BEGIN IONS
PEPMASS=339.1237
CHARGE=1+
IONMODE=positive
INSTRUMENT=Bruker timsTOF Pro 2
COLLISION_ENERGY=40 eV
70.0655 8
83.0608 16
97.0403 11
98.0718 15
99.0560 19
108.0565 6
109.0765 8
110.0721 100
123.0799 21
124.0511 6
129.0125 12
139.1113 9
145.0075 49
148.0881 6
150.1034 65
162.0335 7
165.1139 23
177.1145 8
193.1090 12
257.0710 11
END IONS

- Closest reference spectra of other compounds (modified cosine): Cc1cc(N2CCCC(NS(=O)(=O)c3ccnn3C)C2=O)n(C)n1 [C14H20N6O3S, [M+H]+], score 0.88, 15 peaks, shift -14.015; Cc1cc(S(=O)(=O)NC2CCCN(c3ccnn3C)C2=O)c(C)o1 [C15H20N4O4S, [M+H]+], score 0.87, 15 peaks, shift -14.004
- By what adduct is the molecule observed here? [M+H]+
- Empirical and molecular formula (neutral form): C13H18N6O3S
- Parent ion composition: C13H19N6O3S+
- Assign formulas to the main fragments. 150.1034 C8H12N3+; 145.0075 C4H5N2O2S+; 110.0721 C5H8N3+
- Canonical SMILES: Cn1nccc1N1CCCC(NS(=O)(=O)c2ccnn2C)C1=O
- Identified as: 1-methyl-N-[1-(1-methyl-1H-pyrazol-5-yl)-2-oxopiperidin-3-yl]-1H-pyrazole-5-sulfonamide
